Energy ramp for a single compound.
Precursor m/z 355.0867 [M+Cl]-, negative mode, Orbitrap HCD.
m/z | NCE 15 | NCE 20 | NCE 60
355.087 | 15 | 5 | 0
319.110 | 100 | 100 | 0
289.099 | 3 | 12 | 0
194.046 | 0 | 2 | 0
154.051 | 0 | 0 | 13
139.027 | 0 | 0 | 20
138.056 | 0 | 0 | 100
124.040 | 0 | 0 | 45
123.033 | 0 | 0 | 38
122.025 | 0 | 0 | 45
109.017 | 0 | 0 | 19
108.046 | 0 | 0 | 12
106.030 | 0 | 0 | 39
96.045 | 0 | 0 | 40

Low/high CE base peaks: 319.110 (C16H16FN2O4-) / 138.056 (C7H8NO2-).
Q: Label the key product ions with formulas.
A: 319.110 C16H16FN2O4-; 289.099 C15H14FN2O3-; 154.051 C7H8NO3-; 138.056 C7H8NO2-; 124.040 C6H6NO2-; 122.025 C6H4NO2-; 108.046 C6H6NO-; 106.030 C6H4NO-
Q: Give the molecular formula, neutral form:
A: C16H17FN2O4
Q: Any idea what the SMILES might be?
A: COc1cn(CC(=O)NCc2ccc(F)cc2)c(CO)cc1=O
